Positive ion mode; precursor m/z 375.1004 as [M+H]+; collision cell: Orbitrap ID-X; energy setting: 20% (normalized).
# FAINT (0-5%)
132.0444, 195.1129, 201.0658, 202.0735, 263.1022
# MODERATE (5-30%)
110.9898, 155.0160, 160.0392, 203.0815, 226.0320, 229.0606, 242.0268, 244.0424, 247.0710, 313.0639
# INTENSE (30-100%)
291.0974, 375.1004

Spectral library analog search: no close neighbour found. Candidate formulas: C10H22N4O7S2 (+0.4 ppm), C13H16ClF5N4O (-0.4 ppm), C18H18N2O5S (-1.4 ppm), C18H15FN2O6 (+4.6 ppm), C9H18F4N2O9 (-4.6 ppm); 75 CHNOPSFCl formulas within 5 ppm. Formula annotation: C18H18N2O5S. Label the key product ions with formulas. 313.0639 C16H13N2O3S+, 291.0974 C14H15N2O5+, 229.0606 C12H9N2O3+, 160.0392 C9H6NO2+, 155.0160 C7H7O2S+. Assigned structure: O=C(C1=C(O)C(=O)N(CCOCCO)C1c1ccccn1)c1cccs1.
